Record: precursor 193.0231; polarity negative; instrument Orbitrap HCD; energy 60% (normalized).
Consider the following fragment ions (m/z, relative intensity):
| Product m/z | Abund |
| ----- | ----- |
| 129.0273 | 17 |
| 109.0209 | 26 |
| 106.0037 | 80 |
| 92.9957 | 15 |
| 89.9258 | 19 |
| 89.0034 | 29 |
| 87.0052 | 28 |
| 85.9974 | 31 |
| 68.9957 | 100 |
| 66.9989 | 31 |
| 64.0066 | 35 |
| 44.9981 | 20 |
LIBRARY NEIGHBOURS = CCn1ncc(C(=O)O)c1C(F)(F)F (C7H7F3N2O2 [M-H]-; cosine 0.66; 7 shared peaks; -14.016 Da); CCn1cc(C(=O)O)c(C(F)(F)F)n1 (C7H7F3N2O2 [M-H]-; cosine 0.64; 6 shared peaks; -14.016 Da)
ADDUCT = [M-H]-
CANDIDATE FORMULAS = C6H5F3N2O2 (+0.3 ppm), C7H9F2O2P (-2.3 ppm), C11H8ClF (+2.7 ppm), C8H9ClF2O (-3.2 ppm)
FORMULA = C6H5F3N2O2
FRAGMENTS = 129.0273 C5H3F2N2-; 109.0209 C5H2FN2-; 68.9957 CF3-; 64.0066 C3N2-; 44.9981 CHO2-
RDBE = 4
SMILES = OC(=O)c1cnn(C)c1C(F)(F)F
